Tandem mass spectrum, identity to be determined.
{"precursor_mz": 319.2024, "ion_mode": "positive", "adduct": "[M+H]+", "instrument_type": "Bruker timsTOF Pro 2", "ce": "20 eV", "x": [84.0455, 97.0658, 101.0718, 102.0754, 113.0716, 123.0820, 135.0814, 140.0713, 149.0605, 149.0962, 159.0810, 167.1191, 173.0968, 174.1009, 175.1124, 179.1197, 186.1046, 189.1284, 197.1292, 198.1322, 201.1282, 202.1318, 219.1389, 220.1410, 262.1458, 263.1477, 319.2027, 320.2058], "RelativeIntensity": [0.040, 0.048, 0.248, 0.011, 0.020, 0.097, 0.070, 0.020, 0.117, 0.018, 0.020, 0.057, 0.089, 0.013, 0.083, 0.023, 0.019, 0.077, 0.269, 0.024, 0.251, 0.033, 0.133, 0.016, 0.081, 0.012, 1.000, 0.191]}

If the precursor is [M+H]+, then M = 319.2024 - 1.0073 = 318.1951 Da.
17 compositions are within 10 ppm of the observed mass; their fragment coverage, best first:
C18H26N2O3 +2.5 ppm, 83%
C11H23FN8O2 +7.3 ppm, 78%
C12H27N6O2P +5.7 ppm, 68%
C13H27ClN6O +5.1 ppm, 63%
Unlike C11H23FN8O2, C18H26N2O3 can explain m/z 262.1458, namely as C15H20NO3+.
Preferred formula C18H26N2O3 -- +2.5 ppm, RDBE 7, strongest fragment support.
Top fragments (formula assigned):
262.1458 C15H20NO3+, loss of C3H7N
219.1389 C14H19O2+, loss of C4H8N2O
201.1282 C14H17O+, loss of C4H10N2O2
197.1292 C10H17N2O2+, loss of C8H10O
189.1284 C13H17O+, loss of C5H10N2O2
175.1124 C12H15O+, loss of C6H12N2O2
173.0968 C12H13O+, loss of C6H14N2O2
123.0820 C8H11O+, loss of C10H16N2O2
101.0718 C4H9N2O+, loss of C14H18O2
Structural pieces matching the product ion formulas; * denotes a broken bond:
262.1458 *C(=O)NCC1(c2cc(C)ccc2OC)CCOCC1
219.1389 *CC1(c2cc(C)ccc2OC)CCOCC1
197.1292 *C1(CNC(=O)N2CCC2)CCOCC1
189.1284 *CC1(c2cc(C)ccc2*)CCOCC1
Record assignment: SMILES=COc1ccc(C)cc1C1(CNC(=O)N2CCC2)CCOCC1; formula=C18H26N2O3
Closely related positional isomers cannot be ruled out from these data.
